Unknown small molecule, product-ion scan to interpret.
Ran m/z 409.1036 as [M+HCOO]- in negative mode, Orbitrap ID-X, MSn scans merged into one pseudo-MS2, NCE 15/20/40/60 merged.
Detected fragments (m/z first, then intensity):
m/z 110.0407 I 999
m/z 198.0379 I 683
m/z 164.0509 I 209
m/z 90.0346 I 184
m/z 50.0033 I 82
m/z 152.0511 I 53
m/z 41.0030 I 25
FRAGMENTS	110.0407 C6H5FN-; 90.0346 C6H4N-; 50.0033 C3N-
FORMULA	C18H18F2N2O2S
SMILES	O=C(CCSCCC(=O)Nc1cccc(F)c1)Nc1cccc(F)c1
